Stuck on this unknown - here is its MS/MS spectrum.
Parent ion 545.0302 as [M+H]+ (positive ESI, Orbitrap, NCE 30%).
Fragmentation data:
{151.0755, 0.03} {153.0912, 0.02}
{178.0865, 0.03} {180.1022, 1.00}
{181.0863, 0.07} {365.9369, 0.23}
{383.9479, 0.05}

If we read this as [M+H]+, the neutral should be 545.0302 - 1.0073 = 544.0229 Da.
Of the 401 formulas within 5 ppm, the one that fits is C23H17Cl2F3N2O4S (-1.6 ppm, RDBE 14).
Explained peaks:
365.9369 C13H5Cl2F3NO2S+, loss of C10H13NO2
180.1022 C10H14NO2+, loss of C13H4Cl2F3NO2S
178.0865 C10H12NO2+, loss of C13H6Cl2F3NO2S
Product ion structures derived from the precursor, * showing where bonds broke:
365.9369 *C(=O)c1c(Sc2c(Cl)cccc2Cl)cc(C(F)(F)F)[nH]c1=O
180.1022 *N1Cc2cc(OC)c(OC)cc2C1
178.0865 *N1Cc2cc(OC)c(OC)cc2C1
Conclusion: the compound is COc1cc2c(cc1OC)CN(C(=O)c1c(Sc3c(Cl)cccc3Cl)cc(C(F)(F)F)[nH]c1=O)C2, formula C23H17Cl2F3N2O4S.
